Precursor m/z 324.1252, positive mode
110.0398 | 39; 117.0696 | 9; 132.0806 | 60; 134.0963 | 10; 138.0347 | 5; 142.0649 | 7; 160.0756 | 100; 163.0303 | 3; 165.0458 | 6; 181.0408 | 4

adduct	[M+H]+
formula	C17H14FN5O
groups	amide; benzene ring; aryl fluoride
smiles	O=C(c1nnn(-c2ccc(F)cc2)n1)N1CCc2ccccc2C1
instrument	Orbitrap ID-X
collision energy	NCE 30
